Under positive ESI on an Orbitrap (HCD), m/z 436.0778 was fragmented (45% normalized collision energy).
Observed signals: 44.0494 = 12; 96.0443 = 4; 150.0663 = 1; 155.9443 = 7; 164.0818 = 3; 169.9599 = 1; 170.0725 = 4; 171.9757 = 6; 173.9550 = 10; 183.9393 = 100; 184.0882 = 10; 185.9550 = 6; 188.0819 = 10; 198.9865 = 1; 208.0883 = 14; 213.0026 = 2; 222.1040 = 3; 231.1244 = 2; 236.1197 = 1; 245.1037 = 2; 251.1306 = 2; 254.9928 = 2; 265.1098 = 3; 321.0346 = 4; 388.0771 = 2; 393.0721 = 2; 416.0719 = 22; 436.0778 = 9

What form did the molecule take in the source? [M+H]+
MolecularFormula: C18H19BrFN5O2
Any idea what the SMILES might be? CCc1nc(N2CC3CN(C(=O)c4cncc(Br)c4)CC3C2)[nH]c(=O)c1F
